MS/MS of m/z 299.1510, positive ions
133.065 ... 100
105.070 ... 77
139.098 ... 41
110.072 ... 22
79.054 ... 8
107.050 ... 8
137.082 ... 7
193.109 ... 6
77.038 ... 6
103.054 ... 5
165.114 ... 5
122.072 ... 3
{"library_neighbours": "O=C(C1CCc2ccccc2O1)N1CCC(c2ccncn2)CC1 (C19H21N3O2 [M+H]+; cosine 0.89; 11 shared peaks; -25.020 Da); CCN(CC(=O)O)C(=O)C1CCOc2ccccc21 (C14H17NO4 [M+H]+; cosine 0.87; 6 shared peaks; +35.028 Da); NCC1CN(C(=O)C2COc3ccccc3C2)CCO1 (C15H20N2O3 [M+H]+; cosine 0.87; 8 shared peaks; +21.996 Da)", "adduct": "[M+H]+", "neutral_mass": "298.1430", "candidate_formulas": "C13H27FO2S2 (+0.2 ppm), C16H18N4O2 (+2.5 ppm), C15H23ClN2O2 (-3.6 ppm), C11H19ClN8 (+5.4 ppm), C11H16F2N8 (-9.6 ppm); 29 CHNOPSFCl formulas within 10 ppm", "formula": "C16H18N4O2", "precursor_ion": "C16H19N4O2+", "smiles": "O=C(C1CCc2ccccc2O1)N1CCC(c2nnc[nH]2)C1", "instrument": "Bruker timsTOF Pro 2", "collision_energy": "40 eV", "ccs": "169.8"}
